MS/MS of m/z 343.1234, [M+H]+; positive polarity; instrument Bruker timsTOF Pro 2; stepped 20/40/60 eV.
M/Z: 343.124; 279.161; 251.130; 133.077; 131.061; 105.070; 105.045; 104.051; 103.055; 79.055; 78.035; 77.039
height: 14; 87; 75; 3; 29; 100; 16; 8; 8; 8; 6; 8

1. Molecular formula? C17H18N4O2S
2. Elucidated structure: CCn1c(-c2ccccn2)nnc1S(=O)(=O)Cc1cccc(C)c1
